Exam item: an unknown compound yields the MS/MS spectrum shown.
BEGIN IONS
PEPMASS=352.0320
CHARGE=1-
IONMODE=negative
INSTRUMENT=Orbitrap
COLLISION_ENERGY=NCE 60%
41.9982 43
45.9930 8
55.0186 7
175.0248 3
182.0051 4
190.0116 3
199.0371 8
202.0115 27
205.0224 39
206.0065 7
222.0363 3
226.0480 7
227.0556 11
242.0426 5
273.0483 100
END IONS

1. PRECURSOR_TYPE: [M+Cl]-
2. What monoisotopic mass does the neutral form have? 317.0623
3. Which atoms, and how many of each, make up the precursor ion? C12H10ClF3N3O4-
4. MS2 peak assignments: 273.0483 C11H8F3N2O3-, 45.9930 NO2-, 41.9982 CNO-
5. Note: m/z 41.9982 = CNO-
6. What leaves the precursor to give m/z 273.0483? CH2ClNO
7. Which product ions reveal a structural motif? 41.9982 = cyanate
8. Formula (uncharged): C12H10F3N3O4
9. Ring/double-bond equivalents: 8
10. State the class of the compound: Organoheterocyclic compounds > Azolidines > Imidazolidines
11. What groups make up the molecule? imide; nitro; urea; benzene ring; trifluoromethyl
12. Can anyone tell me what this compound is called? nilutamide
13. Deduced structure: CC1(C)NC(=O)N(c2ccc([N+](=O)[O-])c(C(F)(F)F)c2)C1=O
